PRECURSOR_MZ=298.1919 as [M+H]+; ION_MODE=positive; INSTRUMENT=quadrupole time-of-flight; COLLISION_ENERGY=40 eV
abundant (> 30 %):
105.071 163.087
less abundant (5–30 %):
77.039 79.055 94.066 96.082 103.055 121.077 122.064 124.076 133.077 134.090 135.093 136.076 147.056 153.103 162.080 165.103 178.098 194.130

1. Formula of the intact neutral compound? C18H23N3O
2. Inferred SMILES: Cc1ncc(C(=O)N(C)C(C)c2ccccc2)c(C(C)C)n1
